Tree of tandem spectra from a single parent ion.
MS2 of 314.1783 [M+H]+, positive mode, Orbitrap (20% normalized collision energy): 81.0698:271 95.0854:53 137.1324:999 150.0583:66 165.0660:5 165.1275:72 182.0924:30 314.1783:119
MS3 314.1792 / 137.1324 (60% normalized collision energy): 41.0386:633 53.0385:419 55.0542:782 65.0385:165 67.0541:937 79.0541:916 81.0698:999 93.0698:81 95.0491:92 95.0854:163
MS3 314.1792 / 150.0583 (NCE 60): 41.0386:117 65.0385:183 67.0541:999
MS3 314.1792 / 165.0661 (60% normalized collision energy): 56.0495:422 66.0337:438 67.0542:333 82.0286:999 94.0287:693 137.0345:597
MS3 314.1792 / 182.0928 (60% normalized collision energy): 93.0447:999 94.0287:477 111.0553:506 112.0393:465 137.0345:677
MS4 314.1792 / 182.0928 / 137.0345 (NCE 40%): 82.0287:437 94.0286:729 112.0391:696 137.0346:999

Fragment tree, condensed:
C16H28NO3S+, minus C6H11NO3S gives C10H17+
C16H28NO3S+, minus C11H16O gives C5H12NO2S+
1. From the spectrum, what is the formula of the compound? C16H27NO3S
2. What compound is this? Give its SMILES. O=C(NC1CCS(=O)(=O)CC1)C1CCC2CCCCC2C1
